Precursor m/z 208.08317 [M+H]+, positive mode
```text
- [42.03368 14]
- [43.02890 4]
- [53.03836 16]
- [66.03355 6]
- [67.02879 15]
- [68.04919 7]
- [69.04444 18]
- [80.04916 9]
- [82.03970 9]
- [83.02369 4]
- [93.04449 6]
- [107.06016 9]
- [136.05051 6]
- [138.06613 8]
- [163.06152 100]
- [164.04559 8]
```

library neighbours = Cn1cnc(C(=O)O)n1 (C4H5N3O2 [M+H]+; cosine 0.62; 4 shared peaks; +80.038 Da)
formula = C8H9N5O2
fragments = 107.06016 C6H7N2+, 93.04449 C5H5N2+, 80.04916 C5H6N+
smiles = Cc1nn(C)c(-n2cncn2)c1C(=O)O
instrument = Orbitrap ID-X
collision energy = NCE 60%
